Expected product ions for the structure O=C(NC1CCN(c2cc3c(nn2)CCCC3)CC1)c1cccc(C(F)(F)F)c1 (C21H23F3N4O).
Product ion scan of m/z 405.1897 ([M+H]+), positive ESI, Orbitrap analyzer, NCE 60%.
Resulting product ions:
High [30-100%]: 216.1496 162.1024. Mid [5-30%]: 405.1897 188.1181 173.0208 171.0440 135.0914. Low [0-5%]: 176.1180 150.1024.
